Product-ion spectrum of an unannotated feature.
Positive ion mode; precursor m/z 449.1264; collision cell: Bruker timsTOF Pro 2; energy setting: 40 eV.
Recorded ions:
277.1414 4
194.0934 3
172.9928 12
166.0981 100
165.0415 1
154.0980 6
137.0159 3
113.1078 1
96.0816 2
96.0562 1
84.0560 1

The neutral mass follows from [M+H]+ as 449.1264 - 1.0073 = 448.1191 Da.
Elemental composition C20H22Cl2N6O2 (+2.2 ppm, RDBE 12), picked from 312 formulas within 10 ppm.
What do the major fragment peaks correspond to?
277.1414 C12H17N6O2+, loss of C8H6Cl2
172.9928 C8H7Cl2+, loss of C12H16N6O2
166.0981 C8H12N3O+, loss of C12H11Cl2N3O
154.0980 C7H12N3O+, loss of C13H11Cl2N3O
Solution: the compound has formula C20H22Cl2N6O2 and SMILES CC(c1cc(Cl)ccc1Cl)n1nccc1NC(=O)Cn1nc2n(c1=O)CCCCC2.
